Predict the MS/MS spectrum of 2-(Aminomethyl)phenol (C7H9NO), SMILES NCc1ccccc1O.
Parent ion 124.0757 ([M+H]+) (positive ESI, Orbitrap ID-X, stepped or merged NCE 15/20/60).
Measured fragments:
107.0486	100	C7H7O+
95.0487	37	C6H7O+
79.0538	14	C6H7+
77.0382	8	C6H5+
51.0227	6
53.0383	5
